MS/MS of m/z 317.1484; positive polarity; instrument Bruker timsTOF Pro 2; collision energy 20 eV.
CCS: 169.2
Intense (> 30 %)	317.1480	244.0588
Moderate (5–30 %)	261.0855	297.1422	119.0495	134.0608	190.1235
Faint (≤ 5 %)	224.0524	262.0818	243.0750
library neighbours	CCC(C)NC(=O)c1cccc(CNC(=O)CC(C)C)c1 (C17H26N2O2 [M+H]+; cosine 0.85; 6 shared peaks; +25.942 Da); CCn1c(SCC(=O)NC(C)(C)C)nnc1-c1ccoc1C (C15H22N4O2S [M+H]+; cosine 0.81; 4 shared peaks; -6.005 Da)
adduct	[M+H]+
neutral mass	316.1399
candidate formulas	C14H24ClF3O2 (-1.8 ppm), C11H25ClN2O6 (+3.2 ppm), C15H19F3N2O2 (+4.0 ppm); 44 CHNOPSFCl formulas within 10 ppm
formula	C15H19F3N2O2
precursor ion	C15H20F3N2O2+
fragments	297.1422 C15H19F2N2O2+, 261.0855 C11H12F3N2O2+, 244.0588 C11H9F3NO2+, 224.0524 C11H8F2NO2+, 119.0495 C8H7O+
neutral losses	FH (hydrogen fluoride) to 297.1422
smiles	CCC(C)NC(=O)c1cccc(CNC(=O)CC(F)(F)F)c1
